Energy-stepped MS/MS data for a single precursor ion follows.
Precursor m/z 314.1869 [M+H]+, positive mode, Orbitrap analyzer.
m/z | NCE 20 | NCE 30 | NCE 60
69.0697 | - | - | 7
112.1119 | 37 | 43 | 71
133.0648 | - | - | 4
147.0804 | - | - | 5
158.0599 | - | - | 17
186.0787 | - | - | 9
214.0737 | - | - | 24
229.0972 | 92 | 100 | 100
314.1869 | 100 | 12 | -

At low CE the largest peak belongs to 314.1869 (C18H24N3O2+); by high CE, 229.0972 (C13H13N2O2+) is largest.
Major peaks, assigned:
229.0972 C13H13N2O2+; 214.0737 C12H10N2O2+; 112.1119 C7H14N+
Which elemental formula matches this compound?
C18H23N3O2
Can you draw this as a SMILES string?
COc1ccc(-c2cc(=O)n(CCN3CCCCC3)cn2)cc1
